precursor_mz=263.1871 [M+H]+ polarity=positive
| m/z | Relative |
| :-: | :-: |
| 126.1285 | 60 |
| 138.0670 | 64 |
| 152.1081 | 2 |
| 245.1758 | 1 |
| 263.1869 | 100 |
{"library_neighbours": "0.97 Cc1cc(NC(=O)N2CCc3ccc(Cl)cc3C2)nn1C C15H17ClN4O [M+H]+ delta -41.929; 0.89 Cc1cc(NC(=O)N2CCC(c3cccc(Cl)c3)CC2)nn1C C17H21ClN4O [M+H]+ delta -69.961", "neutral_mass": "262.1794", "candidate_formulas": "C14H22N4O (+1.8 ppm), C13H27ClN2O (-5.2 ppm), C13H26O5 (+6.9 ppm); 7 CHNOPSFCl formulas within 10 ppm", "formula": "C14H22N4O", "fragments": "138.0670 C6H8N3O+, 126.1285 C8H16N+", "smiles": "Cc1cc(NC(=O)N2CCC3(CCC3)CC2)nn1C", "instrument": "Bruker timsTOF Pro 2", "collision_energy": "20 eV", "ccs": "166.6"}
